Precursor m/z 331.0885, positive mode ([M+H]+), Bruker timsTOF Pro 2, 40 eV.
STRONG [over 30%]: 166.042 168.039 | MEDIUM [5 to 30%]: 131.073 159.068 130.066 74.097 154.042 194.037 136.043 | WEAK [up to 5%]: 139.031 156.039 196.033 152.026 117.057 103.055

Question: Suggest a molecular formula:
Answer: C14H19ClN2O3S
Question: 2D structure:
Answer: CCN(CC)S(=O)(=O)CC(=O)N1CCc2ccc(Cl)cc21
Question: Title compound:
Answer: 2-(6-chloro-2,3-dihydro-1H-indol-1-yl)-N,N-diethyl-2-oxoethane-1-sulfonamide
